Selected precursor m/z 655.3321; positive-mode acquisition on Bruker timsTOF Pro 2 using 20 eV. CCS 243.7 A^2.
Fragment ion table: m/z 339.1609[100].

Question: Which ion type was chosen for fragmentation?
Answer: [2M+Na]+
Question: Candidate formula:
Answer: C14H22F2N4O2
Question: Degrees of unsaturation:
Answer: 5
